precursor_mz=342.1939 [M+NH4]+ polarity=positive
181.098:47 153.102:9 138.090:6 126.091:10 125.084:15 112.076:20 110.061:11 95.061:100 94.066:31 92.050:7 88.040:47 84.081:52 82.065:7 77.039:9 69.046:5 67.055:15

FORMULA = C18H20N4O2
SMILES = Cc1ccc(C(=O)N2CCN(C(=O)c3cncnc3C)CC2)cc1
INSTRUMENT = Bruker timsTOF Pro 2
COLLISION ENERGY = 60 eV
